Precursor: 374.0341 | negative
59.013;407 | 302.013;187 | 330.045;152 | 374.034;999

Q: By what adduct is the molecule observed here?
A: [M-H]-
Q: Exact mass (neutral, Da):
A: 375.0429
Q: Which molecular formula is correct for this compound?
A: C19H15Cl2NO3
Q: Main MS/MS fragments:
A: 330.045 C18H14Cl2NO-; 302.013 C16H10Cl2NO-; 59.013 C2H3O2-
Q: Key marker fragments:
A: 59.013 = acetate or sugar cross-ring ion
Q: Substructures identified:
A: carboxylic acid, benzene ring, aryl chloride
Q: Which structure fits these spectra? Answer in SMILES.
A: O=C(O)CCCc1nc(-c2ccc(Cl)c(Cl)c2)c(-c2ccccc2)o1
Q: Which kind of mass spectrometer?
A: Orbitrap ID-X
Q: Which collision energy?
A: NCE 20
